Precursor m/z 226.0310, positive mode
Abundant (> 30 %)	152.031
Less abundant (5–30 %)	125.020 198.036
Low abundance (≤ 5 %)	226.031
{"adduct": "[M+H]+", "candidate_formulas": "C10H5F2NO3 (-0.1 ppm), C7H12ClNO3S (+4.8 ppm), C13H7NOS (-4.9 ppm), C13H4FNO2 (+5.0 ppm); 9 CHNOPSFCl formulas within 5 ppm", "formula": "C10H5F2NO3", "precursor_ion": "C10H6F2NO3+", "fragments": "198.036 C9H6F2NO2+, 152.031 C8H4F2N+", "neutral_losses": "CO (carbon monoxide) to 198.036", "groups": "carboxylic acid; benzene ring; aryl fluoride", "name": "2-(2,6-difluorophenyl)-1,3-oxazole-4-carboxylic acid", "smiles": "O=C(O)c1coc(-c2c(F)cccc2F)n1", "instrument": "Orbitrap ID-X", "collision_energy": "NCE 45"}
